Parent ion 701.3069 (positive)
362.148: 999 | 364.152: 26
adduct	[2M+Na]+
neutral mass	339.1583
formula	C19H21N3O3
fragments	362.148 C19H21N3NaO3+
instrument	Bruker timsTOF Pro 2
collision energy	stepped 20/40/60 eV
ccs	254.9
